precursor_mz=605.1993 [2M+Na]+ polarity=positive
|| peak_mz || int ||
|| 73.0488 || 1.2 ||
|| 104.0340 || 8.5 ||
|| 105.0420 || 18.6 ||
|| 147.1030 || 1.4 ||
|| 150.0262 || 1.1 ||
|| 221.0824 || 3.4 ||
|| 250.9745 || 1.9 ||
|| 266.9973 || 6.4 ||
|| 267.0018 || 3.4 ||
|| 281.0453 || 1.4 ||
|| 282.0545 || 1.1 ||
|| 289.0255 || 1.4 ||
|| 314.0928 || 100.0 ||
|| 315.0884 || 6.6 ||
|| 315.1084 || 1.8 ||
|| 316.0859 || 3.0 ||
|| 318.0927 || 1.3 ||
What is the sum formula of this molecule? C14H17N3O2S
Assigned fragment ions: 105.0420 C4H6N2Na+
What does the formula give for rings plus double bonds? 8
Substructure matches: aniline nitrogen, sulfonamide, benzene ring, imidazole
Propose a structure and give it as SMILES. Cn1cnc(S(=O)(=O)N2CCCCc3ccccc32)c1
Which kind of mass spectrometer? Bruker timsTOF Pro 2
Energy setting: 60 eV
CCS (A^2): 233.0
